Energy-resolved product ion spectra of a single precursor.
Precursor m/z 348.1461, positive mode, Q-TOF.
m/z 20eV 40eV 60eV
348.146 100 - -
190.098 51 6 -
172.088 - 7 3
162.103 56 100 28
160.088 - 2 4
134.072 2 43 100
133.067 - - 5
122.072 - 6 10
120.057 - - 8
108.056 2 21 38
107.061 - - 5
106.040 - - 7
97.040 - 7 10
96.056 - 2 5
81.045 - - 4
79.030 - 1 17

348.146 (C19H18N5O2+) dominates at low energy and 134.072 (C7H8N3+) at high energy.
Adduct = [M+H]+
Fragments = 162.103 C9H12N3+, 134.072 C7H8N3+, 108.056 C5H6N3+, 97.040 C4H5N2O+, 79.030 C4H3N2+
Formula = C19H17N5O2
Smiles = c1cnc(N2CCCC(c3nc(-c4cc5ccccc5o4)no3)C2)nc1
Name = 2-{3-[3-(1-benzofuran-2-yl)-1,2,4-oxadiazol-5-yl]piperidin-1-yl}pyrimidine
